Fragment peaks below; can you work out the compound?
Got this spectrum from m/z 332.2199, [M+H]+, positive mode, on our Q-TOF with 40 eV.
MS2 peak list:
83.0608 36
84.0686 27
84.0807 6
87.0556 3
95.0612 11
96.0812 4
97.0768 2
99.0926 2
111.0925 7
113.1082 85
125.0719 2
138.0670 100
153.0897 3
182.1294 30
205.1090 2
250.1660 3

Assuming [M+H]+, subtracting the adduct gives 332.2199 - 1.0073 = 331.2126 Da for the neutral.
Formula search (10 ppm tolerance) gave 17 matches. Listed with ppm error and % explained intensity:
C16H25N7O +1.7 ppm, 100%
C13H26FN7O2 -1.7 ppm, 99%
C14H30N5O2P -3.3 ppm, 99%
C13H29N7OS -8.5 ppm, 99%
C16H30FN3OS +9.8 ppm, 100%
Rather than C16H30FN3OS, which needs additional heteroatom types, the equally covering C16H25N7O is selected (+1.7 ppm, RDBE 8).
Explained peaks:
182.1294 C9H16N3O+, loss of C7H10N4
138.0670 C6H8N3O+, loss of C10H18N4
113.1082 C6H13N2+, loss of C10H13N5O
111.0925 C6H11N2+, loss of C10H15N5O
96.0812 C6H10N+, loss of C10H16N6O
95.0612 C5H7N2+, loss of C11H19N5O
84.0807 C5H10N+, loss of C11H16N6O
84.0686 C4H8N2+, loss of C12H18N5O
83.0608 C4H7N2+, loss of C12H19N5O
Structural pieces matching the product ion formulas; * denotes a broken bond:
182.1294 *CCNC(=O)N1CCN(CC)C(*)C1
138.0670 *C(=O)NCCn1cccn1
113.1082 *C1CN(*)CCN1CC
111.0925 *C1CN(*)CCN1CC
Record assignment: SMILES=C1CN(CC)C(c2nccn2C)CN1C(=O)NCCn1cccn1; formula=C16H25N7O
